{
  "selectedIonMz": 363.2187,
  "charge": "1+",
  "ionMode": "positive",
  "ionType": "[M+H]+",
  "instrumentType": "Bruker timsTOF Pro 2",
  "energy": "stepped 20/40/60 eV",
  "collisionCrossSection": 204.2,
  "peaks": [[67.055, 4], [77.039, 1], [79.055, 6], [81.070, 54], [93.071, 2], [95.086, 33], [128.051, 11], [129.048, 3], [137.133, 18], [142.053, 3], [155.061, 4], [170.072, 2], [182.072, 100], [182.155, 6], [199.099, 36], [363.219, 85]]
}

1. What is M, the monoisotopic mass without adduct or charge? 362.2107
2. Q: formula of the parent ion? C22H27N4O+
3. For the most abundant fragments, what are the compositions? 199.099 C11H11N4+; 182.155 C11H20NO+; 182.072 C11H8N3+; 137.133 C10H17+; 128.051 C9H6N+; 95.086 C7H11+; 81.070 C6H9+; 79.055 C6H7+
4. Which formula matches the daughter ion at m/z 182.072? C11H8N3+
5. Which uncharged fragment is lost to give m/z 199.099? C11H16O
6. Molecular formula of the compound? C22H26N4O
7. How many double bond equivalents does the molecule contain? 12
8. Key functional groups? amide; nitrile; benzene ring; imidazole
9. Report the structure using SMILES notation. N#Cc1cccc(-c2c[nH]c(CNC(=O)C3CCC4CCCCC4C3)n2)c1
